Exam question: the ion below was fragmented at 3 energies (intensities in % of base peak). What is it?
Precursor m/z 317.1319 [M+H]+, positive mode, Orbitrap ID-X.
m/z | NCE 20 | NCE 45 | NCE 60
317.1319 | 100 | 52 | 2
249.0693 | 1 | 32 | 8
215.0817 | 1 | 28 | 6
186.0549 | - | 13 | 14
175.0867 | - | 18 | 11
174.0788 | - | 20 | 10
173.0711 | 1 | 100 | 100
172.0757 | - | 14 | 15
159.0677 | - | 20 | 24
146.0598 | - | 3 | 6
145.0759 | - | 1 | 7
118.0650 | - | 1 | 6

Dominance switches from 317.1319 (C17H21N2O2S+) to 173.0711 (C10H9N2O+) across the collision energy range.
Which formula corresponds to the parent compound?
C17H20N2O2S
What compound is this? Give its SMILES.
O=C(CSC1CCCC1)NCc1ccnc(-c2ccco2)c1
